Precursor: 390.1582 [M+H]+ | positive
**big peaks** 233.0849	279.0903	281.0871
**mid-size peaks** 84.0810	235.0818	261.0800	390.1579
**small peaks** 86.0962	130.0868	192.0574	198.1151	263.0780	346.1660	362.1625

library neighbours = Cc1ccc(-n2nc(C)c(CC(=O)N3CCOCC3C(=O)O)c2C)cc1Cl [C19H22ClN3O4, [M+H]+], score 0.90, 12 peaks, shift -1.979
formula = C20H24ClN3O3
smiles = Cc1ccc(-n2nc(C)c(CC(=O)N3CCCCC3C(=O)O)c2C)cc1Cl
name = 1-{2-[1-(3-chloro-4-methylphenyl)-3,5-dimethyl-1H-pyrazol-4-yl]acetyl}piperidine-2-carboxylic acid
instrument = Bruker timsTOF Pro 2
collision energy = 40 eV
ccs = 199.6
